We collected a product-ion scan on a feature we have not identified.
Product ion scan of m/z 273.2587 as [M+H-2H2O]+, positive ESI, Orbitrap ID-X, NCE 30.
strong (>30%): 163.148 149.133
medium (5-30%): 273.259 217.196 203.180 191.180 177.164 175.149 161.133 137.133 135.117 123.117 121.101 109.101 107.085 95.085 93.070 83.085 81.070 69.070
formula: C20H36O2
smiles: C1CC2C(C)(C)CCCC2(C)C(CCC(C)(O)C=C)C1(C)O
name: Sclareol
reported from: Salvia sclarea, Cistus creticus, Jungermannia infusca, Vitex agnus-castus and 22 more
